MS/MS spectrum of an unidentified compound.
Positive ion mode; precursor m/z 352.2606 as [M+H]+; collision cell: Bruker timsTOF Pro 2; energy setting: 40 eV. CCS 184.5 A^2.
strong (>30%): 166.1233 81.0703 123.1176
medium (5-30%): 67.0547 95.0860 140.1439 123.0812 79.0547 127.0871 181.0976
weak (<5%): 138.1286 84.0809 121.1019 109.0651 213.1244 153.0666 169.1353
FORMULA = C19H33N3O3
NAME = N-[1-(3-methoxypropanoyl)piperidin-4-yl]-2-methyl-octahydro-1H-indole-1-carboxamide
SMILES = C1CN(C(=O)CCOC)CCC1NC(=O)N1C(C)CC2CCCCC21
